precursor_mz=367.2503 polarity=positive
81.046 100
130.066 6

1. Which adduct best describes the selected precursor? [M+H]+
2. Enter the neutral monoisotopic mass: 366.2420
3. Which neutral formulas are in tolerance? C14H32ClFN8 (+2.1 ppm), C22H30N4O (+2.9 ppm), C11H30N10O4 (-5.8 ppm), C16H35ClN4O3 (+8.9 ppm); 26 CHNOPSFCl formulas within 10 ppm
4. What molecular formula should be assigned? C22H30N4O
5. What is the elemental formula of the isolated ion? C22H31N4O+
6. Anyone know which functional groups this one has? amide, tertiary amine, benzene ring, pyrrolidine, pyrazole
7. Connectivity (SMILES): C1c2ccccc2CN(Cc2cnn(C(C)(C)C)c2)C1C(=O)N1CCCC1
8. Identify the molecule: 2-[(1-tert-butyl-1H-pyrazol-4-yl)methyl]-3-(pyrrolidine-1-carbonyl)-1,2,3,4-tetrahydroisoquinoline
9. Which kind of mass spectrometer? Bruker timsTOF Pro 2
10. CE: 60 eV
